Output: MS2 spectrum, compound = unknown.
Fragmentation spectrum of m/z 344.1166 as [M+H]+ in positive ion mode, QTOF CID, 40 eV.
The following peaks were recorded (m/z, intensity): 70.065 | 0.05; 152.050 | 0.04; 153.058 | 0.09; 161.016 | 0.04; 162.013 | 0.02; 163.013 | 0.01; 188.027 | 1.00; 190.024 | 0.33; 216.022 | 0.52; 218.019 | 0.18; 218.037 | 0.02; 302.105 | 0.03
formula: C18H18ClN3O2
smiles: CC(=O)NC1CCN(C(=O)c2cncc(-c3ccc(Cl)cc3)c2)C1
